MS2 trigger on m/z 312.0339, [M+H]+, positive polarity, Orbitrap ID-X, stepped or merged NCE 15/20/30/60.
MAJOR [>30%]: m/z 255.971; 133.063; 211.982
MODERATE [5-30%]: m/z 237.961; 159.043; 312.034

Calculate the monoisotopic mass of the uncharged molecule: 311.0269
Precursor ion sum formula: C12H15BrN3O2+
Key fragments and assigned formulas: 255.971 C8H7BrN3O2+, 237.961 C8H5BrN3O+, 211.982 C7H7BrN3+, 159.043 C8H5N3O+, 133.063 C7H7N3+
Write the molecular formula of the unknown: C12H14BrN3O2
Functional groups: carbamate; pyridine; imidazole; aryl bromide
Suggested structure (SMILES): CC(C)(C)OC(=O)Nc1ccc2ncc(Br)n2c1
